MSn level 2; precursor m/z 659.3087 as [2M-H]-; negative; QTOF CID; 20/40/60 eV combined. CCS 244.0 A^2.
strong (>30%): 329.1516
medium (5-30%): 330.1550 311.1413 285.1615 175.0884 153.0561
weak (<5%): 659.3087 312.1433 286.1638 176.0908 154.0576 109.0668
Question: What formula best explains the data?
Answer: C18H22N2O4
Question: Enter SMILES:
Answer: O=C(CC1(C(=O)O)CCCC1)Nc1cccc(N2CCCC2=O)c1
